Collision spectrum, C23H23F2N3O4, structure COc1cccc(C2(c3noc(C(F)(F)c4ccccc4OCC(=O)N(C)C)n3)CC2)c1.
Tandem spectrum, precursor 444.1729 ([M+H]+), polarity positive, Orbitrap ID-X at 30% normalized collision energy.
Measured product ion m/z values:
58.065 13 C3H8N+
72.044 59 C3H6NO+
86.060 18 C4H8NO+
210.092 12 C11H13FNO2+
215.081 13 C12H11N2O2+
251.083 100
306.113 11
331.108 11 C20H15N2O3+
